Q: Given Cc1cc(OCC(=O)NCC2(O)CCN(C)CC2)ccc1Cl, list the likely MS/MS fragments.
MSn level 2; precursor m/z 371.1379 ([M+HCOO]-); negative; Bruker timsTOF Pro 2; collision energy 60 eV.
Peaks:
DOMINANT [over 30%]: 141.0114
INTERMEDIATE [5 to 30%]: 75.0083, 140.0262
CCS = 186.2
